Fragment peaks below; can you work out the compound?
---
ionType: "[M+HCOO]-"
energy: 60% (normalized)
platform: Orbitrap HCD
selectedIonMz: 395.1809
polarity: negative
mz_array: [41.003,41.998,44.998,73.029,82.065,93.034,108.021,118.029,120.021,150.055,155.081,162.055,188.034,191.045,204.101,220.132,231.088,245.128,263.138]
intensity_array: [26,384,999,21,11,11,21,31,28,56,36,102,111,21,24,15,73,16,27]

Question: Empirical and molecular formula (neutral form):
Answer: C18H26N2O5
Question: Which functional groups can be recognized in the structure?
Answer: ester, amide, methoxy, benzene ring
Question: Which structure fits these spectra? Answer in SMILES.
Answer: COC(=O)CCNC(=O)C(CC(C)C)NC(=O)c1ccc(OC)cc1
